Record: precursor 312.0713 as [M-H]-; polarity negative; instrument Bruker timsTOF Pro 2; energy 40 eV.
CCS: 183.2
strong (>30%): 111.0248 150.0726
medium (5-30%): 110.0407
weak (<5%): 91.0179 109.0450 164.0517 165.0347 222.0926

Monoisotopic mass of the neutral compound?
313.0784
Q: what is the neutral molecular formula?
C14H16FNO4S
Annotation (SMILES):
CC(Oc1cccc(F)c1)C(=O)NC1(C(=O)O)CCSC1
